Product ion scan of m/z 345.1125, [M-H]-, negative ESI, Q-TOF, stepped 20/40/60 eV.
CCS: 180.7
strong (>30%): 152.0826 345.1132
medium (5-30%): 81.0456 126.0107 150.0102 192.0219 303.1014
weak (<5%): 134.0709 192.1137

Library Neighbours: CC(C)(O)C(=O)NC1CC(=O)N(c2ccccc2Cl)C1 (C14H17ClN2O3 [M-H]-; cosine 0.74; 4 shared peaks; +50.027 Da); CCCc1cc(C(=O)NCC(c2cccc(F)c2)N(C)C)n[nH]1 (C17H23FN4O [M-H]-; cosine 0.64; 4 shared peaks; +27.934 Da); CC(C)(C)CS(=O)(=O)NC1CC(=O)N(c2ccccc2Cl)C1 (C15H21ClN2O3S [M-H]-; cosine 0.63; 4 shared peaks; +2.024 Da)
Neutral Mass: 346.1197
Candidate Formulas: C17H19ClN4O2 (+0.4 ppm), C14H28ClFO2S2 (-1.6 ppm), C9H17F3N6O5 (-4.3 ppm); 87 CHNOPSFCl formulas within 10 ppm
Formula: C17H19ClN4O2
Precursor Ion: C17H18ClN4O2-
Fragments: 192.0219 C10H7ClNO-, 152.0826 C7H10N3O-, 81.0456 C4H5N2-
Smiles: Cn1cc(CCC(=O)NC2CC(=O)N(c3ccccc3Cl)C2)cn1
